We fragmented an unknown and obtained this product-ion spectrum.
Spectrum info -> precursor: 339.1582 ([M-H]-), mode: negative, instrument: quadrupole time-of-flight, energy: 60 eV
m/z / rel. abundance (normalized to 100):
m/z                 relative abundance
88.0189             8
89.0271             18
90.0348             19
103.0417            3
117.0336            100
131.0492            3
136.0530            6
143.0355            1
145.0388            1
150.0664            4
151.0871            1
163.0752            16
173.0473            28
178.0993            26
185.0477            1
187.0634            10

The [M-H]- assignment implies a neutral mass of 339.1582 + 1.0073 = 340.1655 Da.
Mass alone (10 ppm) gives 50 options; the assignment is C17H20N6O2, error +2.1 ppm, RDBE 11.
Main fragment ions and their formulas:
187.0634 C9H7N4O-, loss of C8H12N2O
178.0993 C9H12N3O-, loss of C8H7N3O
173.0473 C8H5N4O-, loss of C9H14N2O
150.0664 C7H8N3O-, loss of C10H11N3O
90.0348 C6H4N-, loss of C11H15N5O2
89.0271 C6H3N-, loss of C11H16N5O2
88.0189 C6H2N-, loss of C11H17N5O2
What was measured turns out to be COc1c(C2CCCN2C(=O)c2ccc3[nH]nnc3c2)c(C)nn1C, i.e. C17H20N6O2.
